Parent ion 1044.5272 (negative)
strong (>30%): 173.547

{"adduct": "[M-H]-", "formula": "C50H71N13O12", "instrument": "Orbitrap ID-X", "collision_energy": "NCE 20%"}
